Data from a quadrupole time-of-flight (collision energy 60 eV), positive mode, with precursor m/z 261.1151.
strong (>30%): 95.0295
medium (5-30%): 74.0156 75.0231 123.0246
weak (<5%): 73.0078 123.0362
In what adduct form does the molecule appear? [M+H]+
exact_mass_neutral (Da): 260.1073
Any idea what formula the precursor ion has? C13H14FN4O+
Major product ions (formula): 123.0246 C7H4FO+; 95.0295 C6H4F+; 75.0231 C6H3+
Formula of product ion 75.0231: C6H3+
Single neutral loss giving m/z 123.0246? C6H10N4
Predicted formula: C13H13FN4O
Number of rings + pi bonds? 9
Contained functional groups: amide; benzene ring; aryl fluoride
Candidate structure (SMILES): Cc1nnc(NC(=O)c2cccc(F)c2)n1C1CC1
